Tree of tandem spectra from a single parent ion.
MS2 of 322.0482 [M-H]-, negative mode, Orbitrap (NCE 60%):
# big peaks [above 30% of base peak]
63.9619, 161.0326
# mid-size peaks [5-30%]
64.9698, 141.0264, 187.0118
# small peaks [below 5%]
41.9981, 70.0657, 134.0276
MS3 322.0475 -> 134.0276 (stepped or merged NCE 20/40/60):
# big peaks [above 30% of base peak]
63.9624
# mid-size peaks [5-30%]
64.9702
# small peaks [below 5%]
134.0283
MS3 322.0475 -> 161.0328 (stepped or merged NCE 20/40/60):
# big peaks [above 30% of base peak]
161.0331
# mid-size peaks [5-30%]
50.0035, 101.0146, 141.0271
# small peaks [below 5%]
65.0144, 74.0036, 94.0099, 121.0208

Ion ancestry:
C11H11F3N3O3S- -(C7H3F3N2O)-> C4H8NO2S-
C11H11F3N3O3S- -(C5H7NO3S)-> C6H4F3N2-
1. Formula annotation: C11H12F3N3O3S
2. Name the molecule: 1,1-dioxo-N-[6-(trifluoromethyl)pyridin-3-yl]-1lambda6-thiomorpholine-4-carboxamide
3. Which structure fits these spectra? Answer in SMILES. O=C(Nc1ccc(C(F)(F)F)nc1)N1CCS(=O)(=O)CC1
